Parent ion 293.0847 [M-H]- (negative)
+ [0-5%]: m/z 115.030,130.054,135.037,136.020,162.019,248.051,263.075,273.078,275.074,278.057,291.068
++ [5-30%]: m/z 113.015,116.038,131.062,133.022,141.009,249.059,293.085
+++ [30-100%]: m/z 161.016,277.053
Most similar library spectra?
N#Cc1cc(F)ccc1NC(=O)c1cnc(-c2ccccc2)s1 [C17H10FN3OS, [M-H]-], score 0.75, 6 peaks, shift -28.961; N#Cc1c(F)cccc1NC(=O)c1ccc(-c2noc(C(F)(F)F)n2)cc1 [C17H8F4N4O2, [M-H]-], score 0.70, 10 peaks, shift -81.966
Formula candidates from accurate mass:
C16H11FN4O (+1.0 ppm), C16H19FS2 (+2.6 ppm), C6H17F3N6S2 (+3.9 ppm), C11H14N6O2S (+7.1 ppm), C8H18ClF3N4S (+9.2 ppm); 40 CHNOPSFCl formulas within 10 ppm
Identify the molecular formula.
C16H11FN4O
Fragment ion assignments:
277.053 C15H6FN4O-; 249.059 C14H6FN4-; 161.016 C8H2FN2O-; 141.009 C8HN2O-; 133.022 C7H2FN2-; 131.062 C8H7N2-; 116.038 C7H4N2-; 113.015 C7HN2-
Functional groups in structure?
amide, nitrile, benzene ring, imidazole, aryl fluoride
Compound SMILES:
Cn1cnc2cc(C(=O)Nc3ccc(F)c(C#N)c3)ccc21
Instrument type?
Bruker timsTOF Pro 2
CE:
40 eV
Collision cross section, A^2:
170.3
